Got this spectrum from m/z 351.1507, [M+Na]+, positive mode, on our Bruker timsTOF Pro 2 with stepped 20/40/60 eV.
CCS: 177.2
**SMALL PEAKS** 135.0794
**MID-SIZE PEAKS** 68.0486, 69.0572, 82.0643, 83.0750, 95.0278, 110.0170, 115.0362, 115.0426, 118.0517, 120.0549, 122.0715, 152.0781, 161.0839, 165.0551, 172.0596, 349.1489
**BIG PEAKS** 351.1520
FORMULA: C16H25FN2O2S
SMILES: CCC1CN(S(C)(=O)=O)CCC1NCc1cc(C)ccc1F
